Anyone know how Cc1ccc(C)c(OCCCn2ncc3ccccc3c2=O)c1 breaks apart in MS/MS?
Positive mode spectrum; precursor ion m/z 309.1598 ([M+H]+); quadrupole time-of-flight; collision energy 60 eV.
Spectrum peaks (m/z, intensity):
m=77.038 h=24 C6H5+, m=102.034 h=9, m=104.026 h=8 C7H4O+, m=104.050 h=46, m=129.046 h=10 C8H5N2+, m=130.030 h=12 C8H4NO+, m=132.045 h=100, m=159.056 h=69 C9H7N2O+
